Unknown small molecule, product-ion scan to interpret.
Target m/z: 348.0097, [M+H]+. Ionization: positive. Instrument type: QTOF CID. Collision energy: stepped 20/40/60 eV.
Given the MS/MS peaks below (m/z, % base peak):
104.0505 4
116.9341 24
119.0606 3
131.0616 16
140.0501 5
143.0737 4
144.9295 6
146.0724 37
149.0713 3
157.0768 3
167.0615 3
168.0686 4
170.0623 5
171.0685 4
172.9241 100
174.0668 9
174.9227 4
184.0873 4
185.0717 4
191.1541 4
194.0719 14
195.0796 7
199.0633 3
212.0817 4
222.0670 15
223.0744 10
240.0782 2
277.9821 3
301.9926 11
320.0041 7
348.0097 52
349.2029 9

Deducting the [M+H]+ adduct from the precursor gives 348.0097 - 1.0073 = 347.0024 Da.
The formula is C13H10BrN5O2 (+1.8 ppm, RDBE 11).
Can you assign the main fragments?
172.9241 C5H2BrO2+, loss of C8H9N5
144.9295 C4H2BrO+, loss of C9H9N5O
116.9341 C3H2Br+, loss of C10H9N5O2
104.0505 C7H6N+, loss of C6H5BrN4O2
Substructures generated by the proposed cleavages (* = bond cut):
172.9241 *C(=O)c1ccc(Br)o1
144.9295 *c1ccc(Br)o1
104.0505 *Nc1cc(*)ccc1C
Assigned: 5-bromo-N-[2-methyl-5-(1H-1,2,3,4-tetrazol-1-yl)phenyl]furan-2-carboxamide / C13H10BrN5O2 / Cc1ccc(-n2cnnn2)cc1NC(=O)c1ccc(Br)o1
